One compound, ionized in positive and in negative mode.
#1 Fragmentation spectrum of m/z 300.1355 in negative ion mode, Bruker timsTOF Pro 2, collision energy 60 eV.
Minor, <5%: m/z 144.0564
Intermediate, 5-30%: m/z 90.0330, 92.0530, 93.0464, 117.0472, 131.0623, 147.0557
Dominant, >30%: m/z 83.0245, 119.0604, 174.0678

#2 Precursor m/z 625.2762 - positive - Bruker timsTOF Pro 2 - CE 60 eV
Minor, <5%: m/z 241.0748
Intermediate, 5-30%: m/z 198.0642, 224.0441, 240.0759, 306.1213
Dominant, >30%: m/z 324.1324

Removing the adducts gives 301.1428 from 300.1355 as [M-H]-; 301.1435 from 625.2762 as [2M+Na]+.
1. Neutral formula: C16H19N3O3
2. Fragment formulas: from the [2M+Na]+ precursor, 324.1324 C16H19N3NaO3+, 306.1213 C16H17N3NaO2+, 240.0759 C13H10N3O2+, 224.0441 C10H7N3NaO2+, 198.0642 C9H9N3NaO+
3. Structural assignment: O=C(CC1(O)CCCC1)Nc1cccc(-n2cc[nH]c2=O)c1
